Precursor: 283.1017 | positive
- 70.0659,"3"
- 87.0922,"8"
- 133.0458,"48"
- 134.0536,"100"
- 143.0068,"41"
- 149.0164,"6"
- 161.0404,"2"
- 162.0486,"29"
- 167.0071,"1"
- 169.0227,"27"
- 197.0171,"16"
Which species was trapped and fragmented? [M+H]+
Formula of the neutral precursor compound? C14H16ClFN2O
MS2 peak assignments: 197.0171 C10H7ClFO+; 169.0227 C9H7ClF+; 143.0068 C7H5ClF+; 134.0536 C9H7F+; 133.0458 C9H6F+; 87.0922 C4H11N2+
Notable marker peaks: 70.0659 = pyrrolinium (proline/pyrrolidine immonium)
Which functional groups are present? amide, primary amine, benzene ring, pyrrolidine, aryl fluoride, aryl chloride
Proposed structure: NC1CCN(C(=O)C2CC2c2c(F)cccc2Cl)C1
Instrument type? Bruker timsTOF Pro 2
Collision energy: 40 eV
Collision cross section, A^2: 160.9
